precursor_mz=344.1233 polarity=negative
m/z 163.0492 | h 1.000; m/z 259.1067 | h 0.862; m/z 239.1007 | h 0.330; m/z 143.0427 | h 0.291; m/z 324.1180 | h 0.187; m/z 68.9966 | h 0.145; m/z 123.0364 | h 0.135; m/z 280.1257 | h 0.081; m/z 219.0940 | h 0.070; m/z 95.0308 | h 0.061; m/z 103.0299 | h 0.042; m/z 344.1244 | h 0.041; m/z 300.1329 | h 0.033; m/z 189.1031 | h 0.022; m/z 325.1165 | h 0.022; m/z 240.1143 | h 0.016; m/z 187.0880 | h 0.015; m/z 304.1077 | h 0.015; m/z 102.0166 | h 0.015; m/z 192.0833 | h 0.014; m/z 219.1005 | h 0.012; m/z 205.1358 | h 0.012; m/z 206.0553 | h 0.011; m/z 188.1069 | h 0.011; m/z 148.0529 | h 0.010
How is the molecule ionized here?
[M-H]-
Identify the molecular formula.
C15H18F3N3O3
Name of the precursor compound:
6-[3-methyl-1-(2,2,2-trifluoroethyl)-1H-pyrazole-4-carbonyl]-6-azaspiro[2.5]octane-1-carboxylic acid
Write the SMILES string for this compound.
Cc1nn(CC(F)(F)F)cc1C(=O)N1CCC2(CC1)CC2C(=O)O
MS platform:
Bruker timsTOF Pro 2
CE:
40 eV
Collision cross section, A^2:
175.1
